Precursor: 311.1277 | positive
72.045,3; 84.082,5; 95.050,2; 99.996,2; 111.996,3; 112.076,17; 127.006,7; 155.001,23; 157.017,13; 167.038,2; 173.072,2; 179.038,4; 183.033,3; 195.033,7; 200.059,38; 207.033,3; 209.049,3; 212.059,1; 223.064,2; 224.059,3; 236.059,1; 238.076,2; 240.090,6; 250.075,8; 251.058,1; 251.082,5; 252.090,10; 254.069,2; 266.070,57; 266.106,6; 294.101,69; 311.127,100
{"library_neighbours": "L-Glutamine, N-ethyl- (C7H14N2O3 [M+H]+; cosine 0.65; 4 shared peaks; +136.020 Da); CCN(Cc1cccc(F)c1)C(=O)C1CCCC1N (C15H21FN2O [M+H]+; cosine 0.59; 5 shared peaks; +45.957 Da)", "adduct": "[M+H]+", "formula": "C14H19ClN4O2", "precursor_ion": "C14H20ClN4O2+", "groups": "amide, lactam, pyridine, aryl chloride", "smiles": "CC1NC(=O)CCC1Nc1ncc(C(=O)N(C)C)cc1Cl", "instrument": "Bruker timsTOF Pro 2", "collision_energy": "stepped 20/40/60 eV", "ccs": "176.8"}
